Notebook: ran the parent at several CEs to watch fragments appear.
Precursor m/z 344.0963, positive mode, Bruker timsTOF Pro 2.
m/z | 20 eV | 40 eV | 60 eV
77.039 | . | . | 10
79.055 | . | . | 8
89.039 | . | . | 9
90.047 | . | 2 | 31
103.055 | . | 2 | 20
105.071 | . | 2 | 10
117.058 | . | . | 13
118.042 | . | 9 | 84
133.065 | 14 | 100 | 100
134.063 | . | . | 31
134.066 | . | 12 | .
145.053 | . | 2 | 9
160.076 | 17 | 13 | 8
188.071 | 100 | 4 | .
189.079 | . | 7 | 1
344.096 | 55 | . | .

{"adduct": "[M+H]+", "fragments": "188.071 C11H10NO2+, 160.076 C10H10NO+, 117.058 C8H7N+, 90.047 C7H6+, 77.039 C6H5+", "formula": "C18H17NO4S", "smiles": "S(=O)(=O)(Cc1coc(-c2ccc(OC)cc2)n1)c1ccc(C)cc1"}
